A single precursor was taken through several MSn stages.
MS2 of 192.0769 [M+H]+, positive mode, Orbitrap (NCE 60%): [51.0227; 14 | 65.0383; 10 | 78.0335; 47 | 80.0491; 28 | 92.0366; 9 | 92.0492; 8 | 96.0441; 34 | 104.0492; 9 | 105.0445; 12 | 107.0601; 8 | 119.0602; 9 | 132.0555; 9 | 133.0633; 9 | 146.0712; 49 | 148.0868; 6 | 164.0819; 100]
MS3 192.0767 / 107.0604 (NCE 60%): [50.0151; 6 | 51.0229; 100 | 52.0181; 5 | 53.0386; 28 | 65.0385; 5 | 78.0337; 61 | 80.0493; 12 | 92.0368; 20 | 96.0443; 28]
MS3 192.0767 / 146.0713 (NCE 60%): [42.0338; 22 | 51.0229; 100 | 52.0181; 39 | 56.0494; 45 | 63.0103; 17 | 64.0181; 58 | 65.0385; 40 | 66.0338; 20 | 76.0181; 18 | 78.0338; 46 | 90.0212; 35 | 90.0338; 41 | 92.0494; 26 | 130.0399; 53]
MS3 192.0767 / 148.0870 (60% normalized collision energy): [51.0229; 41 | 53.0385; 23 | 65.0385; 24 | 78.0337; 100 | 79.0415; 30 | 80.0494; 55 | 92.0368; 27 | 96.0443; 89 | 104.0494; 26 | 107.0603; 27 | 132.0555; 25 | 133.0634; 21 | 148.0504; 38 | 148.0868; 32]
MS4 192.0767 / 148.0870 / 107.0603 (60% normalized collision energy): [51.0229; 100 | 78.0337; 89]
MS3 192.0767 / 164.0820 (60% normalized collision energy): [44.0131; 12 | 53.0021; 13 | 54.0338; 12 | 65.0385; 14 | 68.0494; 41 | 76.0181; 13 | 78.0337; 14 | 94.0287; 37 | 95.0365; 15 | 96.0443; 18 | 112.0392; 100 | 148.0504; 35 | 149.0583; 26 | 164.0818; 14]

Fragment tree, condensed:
C9H10N3O2+, minus CH2O2 gives C8H8N3+
C9H10N3O2+, minus CO2 gives C8H10N3+, minus C2H3N gives C6H7N2+
C9H10N3O2+, minus CO gives C8H10N3O+
Determine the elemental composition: C9H9N3O2. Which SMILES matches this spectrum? Cc1nn(C)c2ncc(C(=O)O)cc12. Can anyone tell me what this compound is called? 1,3-dimethyl-1H-pyrazolo[3,4-b]pyridine-5-carboxylic acid.
